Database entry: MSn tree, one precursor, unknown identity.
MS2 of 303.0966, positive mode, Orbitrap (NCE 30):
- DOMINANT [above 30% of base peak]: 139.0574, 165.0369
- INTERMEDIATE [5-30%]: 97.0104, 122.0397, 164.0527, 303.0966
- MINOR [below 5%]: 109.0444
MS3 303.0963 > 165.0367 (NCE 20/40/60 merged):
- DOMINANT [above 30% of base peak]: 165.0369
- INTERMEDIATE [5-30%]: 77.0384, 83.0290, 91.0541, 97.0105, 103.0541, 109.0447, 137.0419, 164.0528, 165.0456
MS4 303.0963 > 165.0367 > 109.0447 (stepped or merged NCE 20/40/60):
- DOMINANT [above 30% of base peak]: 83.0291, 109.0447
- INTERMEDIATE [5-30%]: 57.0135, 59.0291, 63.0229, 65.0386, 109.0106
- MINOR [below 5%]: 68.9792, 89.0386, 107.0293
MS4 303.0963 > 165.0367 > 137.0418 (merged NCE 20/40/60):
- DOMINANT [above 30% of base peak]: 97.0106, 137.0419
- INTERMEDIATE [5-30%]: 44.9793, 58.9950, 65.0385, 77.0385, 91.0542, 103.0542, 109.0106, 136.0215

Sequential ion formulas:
C16H16FN2OS+ -(C7H7FN2)-> C9H9OS+ -(CO)-> C8H9S+
{"adduct": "[M+H]+", "formula": "C16H15FN2OS", "smiles": "O=C(NN=Cc1cccc(F)c1)c1csc2c1CCCC2"}
